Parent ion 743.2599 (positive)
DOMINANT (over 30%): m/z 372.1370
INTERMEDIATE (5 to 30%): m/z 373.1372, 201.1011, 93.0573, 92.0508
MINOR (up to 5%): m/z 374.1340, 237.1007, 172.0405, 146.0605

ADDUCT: [2M+H]+
FORMULA: C22H17N3O3
RDBE: 16
SMILES: O=C(Nc1cccc(OCc2cccnc2)c1)c1c[nH]c(=O)c2ccccc12
NAME: 1-oxo-N-{3-[(pyridin-3-yl)methoxy]phenyl}-1,2-dihydroisoquinoline-4-carboxamide
INSTRUMENT: Bruker timsTOF Pro 2
COLLISION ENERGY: stepped 20/40/60 eV
CCS: 257.6
